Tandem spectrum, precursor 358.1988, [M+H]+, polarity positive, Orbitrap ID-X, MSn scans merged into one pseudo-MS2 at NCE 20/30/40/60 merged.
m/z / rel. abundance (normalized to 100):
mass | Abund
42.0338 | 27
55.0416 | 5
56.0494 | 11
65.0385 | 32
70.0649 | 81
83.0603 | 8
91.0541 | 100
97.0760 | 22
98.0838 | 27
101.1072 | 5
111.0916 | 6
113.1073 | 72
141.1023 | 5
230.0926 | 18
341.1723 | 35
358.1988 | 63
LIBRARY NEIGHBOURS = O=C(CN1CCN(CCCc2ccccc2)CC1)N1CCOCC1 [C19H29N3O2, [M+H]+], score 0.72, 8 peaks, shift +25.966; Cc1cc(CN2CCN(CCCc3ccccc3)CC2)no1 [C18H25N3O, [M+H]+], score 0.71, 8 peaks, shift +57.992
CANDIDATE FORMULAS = C17H23N7O2 (+0.6 ppm), C14H32FN3O2S2 (-1.3 ppm), C14H24FN7O3 (-2.6 ppm), C16H33ClFNO2S (+3.0 ppm), C16H27F4NO3 (-3.3 ppm); 21 CHNOPSFCl formulas within 5 ppm
FORMULA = C17H23N7O2
PRECURSOR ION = C17H24N7O2+
FRAGMENTS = 341.1723 C17H21N6O2+; 113.1073 C6H13N2+; 91.0541 C7H7+; 70.0649 C4H8N+; 65.0385 C5H5+
SMILES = CN1CCN(CC(=O)Nc2c(C(N)=O)nnn2Cc2ccccc2)CC1
